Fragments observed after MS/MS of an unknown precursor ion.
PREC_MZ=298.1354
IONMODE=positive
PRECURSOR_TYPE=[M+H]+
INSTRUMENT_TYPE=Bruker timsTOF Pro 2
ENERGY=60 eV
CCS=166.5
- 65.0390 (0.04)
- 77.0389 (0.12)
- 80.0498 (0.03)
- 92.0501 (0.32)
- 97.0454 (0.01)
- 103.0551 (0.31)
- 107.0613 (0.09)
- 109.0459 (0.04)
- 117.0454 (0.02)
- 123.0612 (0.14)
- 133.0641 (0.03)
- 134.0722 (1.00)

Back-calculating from [M+H]+, 298.1354 - 1.0073 yields a neutral mass of 297.1281 Da.
Elemental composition C17H16FN3O (+1.3 ppm, RDBE 11), picked from 26 formulas within 10 ppm.
My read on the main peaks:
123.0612 C8H8F+, loss of C9H9N3O
109.0459 C7H6F+, loss of C10H11N3O; fluorobenzyl
77.0389 C6H5+, loss of C11H12FN3O; phenyl
The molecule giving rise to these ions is CC(CC(=O)Nc1nc2ccccc2[nH]1)c1ccc(F)cc1 (C17H16FN3O).
